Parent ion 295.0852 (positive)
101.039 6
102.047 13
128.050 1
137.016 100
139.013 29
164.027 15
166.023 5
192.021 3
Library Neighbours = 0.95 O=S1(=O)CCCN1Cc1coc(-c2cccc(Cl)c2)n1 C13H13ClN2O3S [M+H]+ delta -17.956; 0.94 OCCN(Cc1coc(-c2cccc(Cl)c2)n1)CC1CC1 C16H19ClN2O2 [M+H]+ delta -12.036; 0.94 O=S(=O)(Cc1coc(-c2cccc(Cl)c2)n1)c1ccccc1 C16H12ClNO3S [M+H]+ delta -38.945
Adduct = [M+H]+
Formula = C14H15ClN2O3
Precursor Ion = C14H16ClN2O3+
Smiles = CC(C(=O)O)N(C)Cc1coc(-c2cccc(Cl)c2)n1
Instrument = Bruker timsTOF Pro 2
Collision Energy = 40 eV
Ccs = 169.8
